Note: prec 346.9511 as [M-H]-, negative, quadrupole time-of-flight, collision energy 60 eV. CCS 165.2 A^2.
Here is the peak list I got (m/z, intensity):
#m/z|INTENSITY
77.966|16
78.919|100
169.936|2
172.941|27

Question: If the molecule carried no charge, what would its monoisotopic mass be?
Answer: 347.9580
Question: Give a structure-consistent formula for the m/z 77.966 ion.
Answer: NO2S-
Question: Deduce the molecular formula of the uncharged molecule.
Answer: C11H10BrFN2O3S
Question: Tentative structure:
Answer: Cc1cc(CNS(=O)(=O)c2ccc(Br)cc2F)on1
